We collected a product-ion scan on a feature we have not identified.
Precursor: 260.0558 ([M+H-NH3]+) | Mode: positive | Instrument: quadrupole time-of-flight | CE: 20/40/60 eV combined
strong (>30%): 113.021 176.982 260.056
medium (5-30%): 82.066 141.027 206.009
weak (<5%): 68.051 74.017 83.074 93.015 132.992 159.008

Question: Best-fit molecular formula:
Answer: C11H14F2N2O2S
Question: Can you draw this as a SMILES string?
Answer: NC1CCCN(S(=O)(=O)c2ccc(F)c(F)c2)C1
Question: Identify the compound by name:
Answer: 1-(3,4-difluorobenzenesulfonyl)piperidin-3-amine
